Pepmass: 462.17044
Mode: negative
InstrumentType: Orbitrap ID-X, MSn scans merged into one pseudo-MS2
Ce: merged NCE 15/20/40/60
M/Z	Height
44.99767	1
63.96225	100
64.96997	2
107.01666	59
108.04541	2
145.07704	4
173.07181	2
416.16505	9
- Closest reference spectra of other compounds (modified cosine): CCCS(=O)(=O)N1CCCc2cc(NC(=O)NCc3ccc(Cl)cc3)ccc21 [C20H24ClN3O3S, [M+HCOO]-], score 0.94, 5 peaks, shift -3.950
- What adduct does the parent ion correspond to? [M+HCOO]-
- Formula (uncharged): C21H27N3O4S
- Precursor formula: C22H28N3O6S-
- What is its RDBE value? 10
- Molecular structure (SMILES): CCCS(=O)(=O)N1CCCc2cc(NC(=O)Nc3ccccc3OCC)ccc21
